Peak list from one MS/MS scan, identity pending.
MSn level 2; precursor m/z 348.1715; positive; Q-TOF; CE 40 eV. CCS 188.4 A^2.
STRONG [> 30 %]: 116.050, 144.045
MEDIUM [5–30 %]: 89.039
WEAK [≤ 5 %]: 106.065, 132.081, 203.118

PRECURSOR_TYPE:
[M+H]+
Which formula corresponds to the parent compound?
C21H21N3O2
Proposed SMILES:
CCN(C(=O)c1cccc(CC#N)c1)C1CCN(c2ccccc2)C1=O
Assigned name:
3-(cyanomethyl)-N-ethyl-N-(2-oxo-1-phenylpyrrolidin-3-yl)benzamide
